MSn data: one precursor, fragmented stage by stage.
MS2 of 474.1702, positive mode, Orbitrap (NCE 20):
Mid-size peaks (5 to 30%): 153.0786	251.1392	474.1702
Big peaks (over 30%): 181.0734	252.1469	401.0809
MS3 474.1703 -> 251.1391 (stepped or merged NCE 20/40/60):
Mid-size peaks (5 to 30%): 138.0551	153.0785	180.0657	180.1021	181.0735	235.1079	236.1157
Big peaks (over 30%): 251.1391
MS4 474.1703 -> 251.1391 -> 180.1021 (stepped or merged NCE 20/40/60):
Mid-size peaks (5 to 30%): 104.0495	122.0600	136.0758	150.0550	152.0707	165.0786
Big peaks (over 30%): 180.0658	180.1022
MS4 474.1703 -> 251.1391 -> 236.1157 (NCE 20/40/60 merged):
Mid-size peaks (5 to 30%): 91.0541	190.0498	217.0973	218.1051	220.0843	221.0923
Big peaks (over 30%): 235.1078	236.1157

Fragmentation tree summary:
C23H28N3O6S+ -(C10H9NO3S)-> C13H19N2O3+ -(C3H5NO)-> C10H14NO2+
C23H28N3O6S+ -(C10H9NO3S)-> C13H19N2O3+ -(CH3)-> C12H16N2O3+
ADDUCT	[M+H]+
FORMULA	C23H27N3O6S
SMILES	CCN(CC)C(=O)c1cc(NS(=O)(=O)c2ccc3[nH]c(=O)cc(C)c3c2)c(OC)c(OC)c1
